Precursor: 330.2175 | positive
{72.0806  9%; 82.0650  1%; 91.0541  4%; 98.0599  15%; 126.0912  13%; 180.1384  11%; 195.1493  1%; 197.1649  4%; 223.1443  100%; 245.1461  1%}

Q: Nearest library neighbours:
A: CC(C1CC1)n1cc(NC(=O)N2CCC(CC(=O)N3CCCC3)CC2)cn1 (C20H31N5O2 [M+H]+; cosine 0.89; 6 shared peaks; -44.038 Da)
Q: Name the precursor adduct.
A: [M+H]+
Q: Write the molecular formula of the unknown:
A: C19H27N3O2
Q: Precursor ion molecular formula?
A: C19H28N3O2+
Q: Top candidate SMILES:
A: c1ccc(CNC(=O)N2CCC(CC(=O)N3CCCC3)CC2)cc1
Q: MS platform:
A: Orbitrap ID-X
Q: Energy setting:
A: 30% (normalized)
